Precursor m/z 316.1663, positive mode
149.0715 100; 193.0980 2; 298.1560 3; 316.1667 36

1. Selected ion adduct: [M+H]+
2. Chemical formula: C17H21N3O3
3. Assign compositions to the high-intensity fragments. 149.0715 C8H9N2O+
4. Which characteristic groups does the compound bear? amide, alcohol, benzene ring, pyrazole
5. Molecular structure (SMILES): Cc1cc(NC(=O)c2[nH]nc3c2CCCC3)ccc1OCCO
6. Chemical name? N-[4-(2-hydroxyethoxy)-3-methylphenyl]-4,5,6,7-tetrahydro-2H-indazole-3-carboxamide
7. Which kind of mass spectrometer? Bruker timsTOF Pro 2
8. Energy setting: 20 eV
9. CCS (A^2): 182.6
